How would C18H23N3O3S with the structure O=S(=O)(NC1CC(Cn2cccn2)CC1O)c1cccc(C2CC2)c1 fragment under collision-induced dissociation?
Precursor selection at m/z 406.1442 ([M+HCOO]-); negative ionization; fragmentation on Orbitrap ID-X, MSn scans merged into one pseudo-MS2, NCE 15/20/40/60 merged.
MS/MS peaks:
63.9623:7 (O2S-),
67.0300:12 (C3H3N2-),
78.9734:5 (HNO2S-),
79.9812:6 (H2NO2S-),
132.0819:24 (C9H10N-),
181.0328:18 (C9H9O2S-),
196.0437:77 (C9H10NO2S-),
360.1388:100 (C18H22N3O3S-)
